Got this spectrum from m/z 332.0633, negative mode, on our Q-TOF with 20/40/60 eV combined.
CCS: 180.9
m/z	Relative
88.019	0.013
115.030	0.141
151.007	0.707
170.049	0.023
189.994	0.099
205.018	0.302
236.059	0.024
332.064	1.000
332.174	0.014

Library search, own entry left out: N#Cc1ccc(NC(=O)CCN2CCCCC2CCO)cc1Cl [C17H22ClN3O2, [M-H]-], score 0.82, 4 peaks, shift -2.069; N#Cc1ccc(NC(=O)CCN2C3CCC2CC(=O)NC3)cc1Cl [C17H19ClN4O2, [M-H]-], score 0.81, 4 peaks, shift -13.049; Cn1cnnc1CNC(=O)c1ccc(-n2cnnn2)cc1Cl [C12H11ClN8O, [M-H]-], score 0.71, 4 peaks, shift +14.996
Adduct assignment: [M-H]-
Write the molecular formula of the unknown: C16H16ClN3OS
Best-matching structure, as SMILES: c1c(NC(=O)C(C)N(C)Cc2cccs2)ccc(C#N)c1Cl
